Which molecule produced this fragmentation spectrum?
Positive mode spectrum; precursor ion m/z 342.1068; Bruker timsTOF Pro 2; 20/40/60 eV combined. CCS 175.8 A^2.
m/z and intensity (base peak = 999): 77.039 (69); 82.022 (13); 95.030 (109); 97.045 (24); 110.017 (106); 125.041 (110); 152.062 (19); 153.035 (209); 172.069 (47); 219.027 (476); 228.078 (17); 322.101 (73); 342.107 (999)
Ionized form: [M+H]+. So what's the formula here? C15H14F3N3O3. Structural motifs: amide; methoxy; benzene ring; pyrazole; trifluoromethyl. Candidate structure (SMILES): COc1ccc(OC(F)(F)F)c(C(=O)N2CCCc3n[nH]cc32)c1.
